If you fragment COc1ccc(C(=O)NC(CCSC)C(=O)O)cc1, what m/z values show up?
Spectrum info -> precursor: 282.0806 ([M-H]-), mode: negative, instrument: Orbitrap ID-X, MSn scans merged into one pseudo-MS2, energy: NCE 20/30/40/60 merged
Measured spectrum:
46.9955/100 <CH3S->
282.0784/66 <C13H16NO4S->
190.0863/49 <C11H12NO2->
234.0757/46 <C12H12NO4->
176.0709/38 <C10H10NO2->
92.0264/27 <C6H4O->
238.0889/22 <C12H16NO2S->
106.0420/21 <C7H6O->
175.0630/18 <C10H9NO2->
120.0212/16 <C7H4O2->
160.0397/15 <C9H6NO2->
161.0475/12 <C9H7NO2->
149.0602/8 <C9H9O2->
119.0497/6 <C8H7O->
120.0576/3
148.0393/3 <C8H6NO2->
163.0756/3 <C10H11O2->
162.0552/3 <C9H8NO2->
41.9981/3 <CNO->
206.0449/3 <C10H8NO4->
